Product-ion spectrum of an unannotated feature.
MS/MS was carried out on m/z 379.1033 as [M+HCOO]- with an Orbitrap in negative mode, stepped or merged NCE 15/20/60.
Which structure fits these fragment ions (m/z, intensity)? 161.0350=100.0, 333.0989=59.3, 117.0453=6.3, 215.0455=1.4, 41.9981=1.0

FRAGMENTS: 333.0989 C18H13N4O3-; 161.0350 C8H5N2O2-; 117.0453 C7H5N2-
FORMULA: C18H14N4O3
RDBE: 14
SMILES: CC(NC(=O)Nc1ccc2c(c1)C(=O)NC2=O)c1ccc(C#N)cc1
